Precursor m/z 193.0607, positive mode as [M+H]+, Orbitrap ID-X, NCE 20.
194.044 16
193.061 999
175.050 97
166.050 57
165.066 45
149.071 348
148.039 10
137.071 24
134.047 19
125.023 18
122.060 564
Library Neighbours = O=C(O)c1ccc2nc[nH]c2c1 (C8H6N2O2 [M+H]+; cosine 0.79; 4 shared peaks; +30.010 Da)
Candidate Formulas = C9H8N2O3 (-0.4 ppm), C7H10F2N2S (+0.8 ppm)
Formula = C9H8N2O3
Precursor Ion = C9H9N2O3+
Fragments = 175.050 C9H7N2O2+; 165.066 C8H9N2O2+; 149.071 C8H9N2O+
Rdbe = 7
Smiles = COc1ccc2c(C(=O)O)cnn2c1
